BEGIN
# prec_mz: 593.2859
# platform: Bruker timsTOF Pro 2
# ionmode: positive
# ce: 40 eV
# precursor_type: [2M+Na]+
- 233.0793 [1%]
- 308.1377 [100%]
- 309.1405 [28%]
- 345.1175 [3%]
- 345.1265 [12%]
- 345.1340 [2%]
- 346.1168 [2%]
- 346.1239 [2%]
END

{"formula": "C16H19N3O2"}
